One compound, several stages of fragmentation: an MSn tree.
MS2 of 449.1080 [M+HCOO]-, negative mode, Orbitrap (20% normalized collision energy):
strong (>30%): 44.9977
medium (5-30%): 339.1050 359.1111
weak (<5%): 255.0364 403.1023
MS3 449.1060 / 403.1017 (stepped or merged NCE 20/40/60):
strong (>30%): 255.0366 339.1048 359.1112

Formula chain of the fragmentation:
C20H16F3N4O5-, minus CH2O2 gives C19H14F3N4O3-
Which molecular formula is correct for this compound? C19H15F3N4O3
Molecular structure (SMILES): c1(N2CCC(N)C2)nc2c(cc1F)c(=O)c(C(=O)O)cn2-c1ccc(F)cc1F
Library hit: Tosufloxacin
